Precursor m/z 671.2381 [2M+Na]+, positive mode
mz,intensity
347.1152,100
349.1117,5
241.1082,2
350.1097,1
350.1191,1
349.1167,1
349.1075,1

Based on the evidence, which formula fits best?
C14H20N4O3S
Best-matching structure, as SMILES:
CC(C)n1cccc1C(=O)Nc1ccn(CCS(C)(=O)=O)n1
Instrument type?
Bruker timsTOF Pro 2
Energy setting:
40 eV
CCS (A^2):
240.4
